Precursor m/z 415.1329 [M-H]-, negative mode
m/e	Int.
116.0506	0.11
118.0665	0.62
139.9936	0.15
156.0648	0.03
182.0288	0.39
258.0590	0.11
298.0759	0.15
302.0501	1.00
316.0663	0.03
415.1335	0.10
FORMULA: C21H24N2O5S
GROUPS: ester, amide, aniline nitrogen, sulfonamide, benzene ring
SMILES: CC(C)CNC(=O)COC(=O)c1cccc(S(=O)(=O)N2CCc3ccccc32)c1
INSTRUMENT: Bruker timsTOF Pro 2
COLLISION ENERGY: stepped 20/40/60 eV
CCS: 192.8
